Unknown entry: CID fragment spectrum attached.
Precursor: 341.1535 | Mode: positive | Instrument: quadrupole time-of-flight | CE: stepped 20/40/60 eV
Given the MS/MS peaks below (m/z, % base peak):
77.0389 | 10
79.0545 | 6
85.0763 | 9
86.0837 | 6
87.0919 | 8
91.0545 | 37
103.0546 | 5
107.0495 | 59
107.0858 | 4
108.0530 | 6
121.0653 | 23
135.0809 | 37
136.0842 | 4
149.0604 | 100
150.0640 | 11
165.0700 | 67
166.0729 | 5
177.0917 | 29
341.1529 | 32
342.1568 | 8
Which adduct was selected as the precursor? [M+H]+. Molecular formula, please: C16H24N2O4S. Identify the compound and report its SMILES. CCOc1ccccc1CCC(=O)N1CCN(S(C)(=O)=O)CC1.
